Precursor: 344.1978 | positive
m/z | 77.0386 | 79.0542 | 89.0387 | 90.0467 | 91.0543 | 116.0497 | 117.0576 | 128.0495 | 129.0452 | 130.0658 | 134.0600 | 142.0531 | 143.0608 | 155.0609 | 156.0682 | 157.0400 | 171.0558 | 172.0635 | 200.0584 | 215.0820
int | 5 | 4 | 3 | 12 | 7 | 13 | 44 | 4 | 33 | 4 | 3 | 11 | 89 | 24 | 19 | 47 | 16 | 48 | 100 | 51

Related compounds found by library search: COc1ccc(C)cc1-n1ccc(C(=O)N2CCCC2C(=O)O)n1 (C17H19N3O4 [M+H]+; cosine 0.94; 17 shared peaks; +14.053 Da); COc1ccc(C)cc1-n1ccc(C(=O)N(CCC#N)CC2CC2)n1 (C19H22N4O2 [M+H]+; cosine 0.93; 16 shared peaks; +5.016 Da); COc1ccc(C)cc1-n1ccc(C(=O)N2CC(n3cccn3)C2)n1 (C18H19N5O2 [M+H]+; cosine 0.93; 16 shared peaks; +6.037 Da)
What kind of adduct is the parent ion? [M+H]+
Which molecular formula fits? C19H25N3O3
Substructure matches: amide; methoxy; benzene ring; pyrazole
Annotation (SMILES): N(CC)(CC1CCOC1)C(=O)c1ccn(-c2cc(C)ccc2OC)n1
Instrument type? Bruker timsTOF Pro 2
Energy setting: 60 eV
Collision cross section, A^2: 182.2
